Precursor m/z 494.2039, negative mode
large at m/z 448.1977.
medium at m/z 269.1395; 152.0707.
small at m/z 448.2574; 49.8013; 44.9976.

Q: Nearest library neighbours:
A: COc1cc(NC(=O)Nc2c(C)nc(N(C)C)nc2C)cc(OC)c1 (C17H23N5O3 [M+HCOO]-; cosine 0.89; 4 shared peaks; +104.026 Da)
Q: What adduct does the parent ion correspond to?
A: [M+HCOO]-
Q: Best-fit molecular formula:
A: C24H27N5O4
Q: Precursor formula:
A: C25H28N5O6-
Q: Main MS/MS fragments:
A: 448.1977 C24H26N5O4-
Q: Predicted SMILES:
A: COc1ccc(-c2ccc(N3CCN(C(=O)Nc4cc(OC)cc(OC)c4)CC3)nn2)cc1
Q: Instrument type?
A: Orbitrap ID-X
Q: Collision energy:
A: NCE 15
